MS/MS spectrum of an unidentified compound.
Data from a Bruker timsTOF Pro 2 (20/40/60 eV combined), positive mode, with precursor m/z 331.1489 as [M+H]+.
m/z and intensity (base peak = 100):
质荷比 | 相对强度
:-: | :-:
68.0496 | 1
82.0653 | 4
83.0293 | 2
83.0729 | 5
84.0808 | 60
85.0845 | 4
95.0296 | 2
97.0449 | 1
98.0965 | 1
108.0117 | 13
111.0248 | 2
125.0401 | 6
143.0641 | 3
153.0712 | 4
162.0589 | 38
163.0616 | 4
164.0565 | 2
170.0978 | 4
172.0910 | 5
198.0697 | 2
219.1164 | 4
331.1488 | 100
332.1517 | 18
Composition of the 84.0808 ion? C5H10N+
Single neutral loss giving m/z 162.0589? C9H12FNO
State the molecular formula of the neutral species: C15H23FN2O3S
Please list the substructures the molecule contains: secondary amine, sulfonamide, benzene ring, piperidine, aryl fluoride
Deduced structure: CC(COc1ccc(F)cc1)NC1CCN(S(C)(=O)=O)CC1
